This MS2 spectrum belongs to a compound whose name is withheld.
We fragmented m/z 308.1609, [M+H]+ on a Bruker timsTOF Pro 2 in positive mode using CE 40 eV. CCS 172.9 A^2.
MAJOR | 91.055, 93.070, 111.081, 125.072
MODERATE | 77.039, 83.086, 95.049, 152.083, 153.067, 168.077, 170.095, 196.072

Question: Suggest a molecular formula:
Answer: C15H21N3O4
Question: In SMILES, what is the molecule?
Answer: o1c(C2CCN(C(=O)C3(C)CC4CCC3O4)CC2)n[nH]c1=O
